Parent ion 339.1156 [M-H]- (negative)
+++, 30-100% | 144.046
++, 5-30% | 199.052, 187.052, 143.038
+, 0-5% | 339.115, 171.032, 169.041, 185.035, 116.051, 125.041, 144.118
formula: C19H17FN2O3
groups: amide; methoxy; benzene ring; pyridine; aryl fluoride
smiles: COc1cc(CCNC(=O)c2c[nH]c(=O)c3ccccc23)ccc1F
instrument: Bruker timsTOF Pro 2
collision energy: 40 eV
ccs: 177.8
